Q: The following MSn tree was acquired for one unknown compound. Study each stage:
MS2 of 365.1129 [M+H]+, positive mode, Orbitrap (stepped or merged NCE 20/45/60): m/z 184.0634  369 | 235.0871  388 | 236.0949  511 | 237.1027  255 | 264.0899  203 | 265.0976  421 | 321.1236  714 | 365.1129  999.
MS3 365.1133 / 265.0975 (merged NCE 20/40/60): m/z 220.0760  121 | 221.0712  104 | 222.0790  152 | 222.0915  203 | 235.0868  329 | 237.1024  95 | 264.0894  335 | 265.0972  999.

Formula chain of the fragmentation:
C20H17N2O5+, minus C4H4O3 gives C16H13N2O2+
formula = C20H16N2O5
np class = Alkaloids / Tryptophan alkaloids / Pyrroloquinoline alkaloids
smiles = CCC1(O)C(=O)OCc2c1cc1n(c2=O)Cc2cc3cc(O)ccc3nc2-1
name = 10-Hydroxycamptothecin
